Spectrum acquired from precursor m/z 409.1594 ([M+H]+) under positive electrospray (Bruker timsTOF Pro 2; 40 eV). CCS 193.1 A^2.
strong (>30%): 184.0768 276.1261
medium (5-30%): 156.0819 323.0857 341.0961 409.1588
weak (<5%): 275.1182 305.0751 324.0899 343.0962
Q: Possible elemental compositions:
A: C23H24N2O3S (+3.3 ppm), C15H21ClN10O2 (-4.0 ppm), C23H27ClF2S (+7.6 ppm); 165 CHNOPSFCl formulas within 10 ppm
Q: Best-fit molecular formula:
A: C23H24N2O3S
Q: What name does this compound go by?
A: N-[3-(cyclopentanesulfonyl)phenyl]-2,7-dimethylquinoline-3-carboxamide
Q: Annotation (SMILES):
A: Cc1ccc2cc(C(=O)Nc3cccc(S(=O)(=O)C4CCCC4)c3)c(C)nc2c1
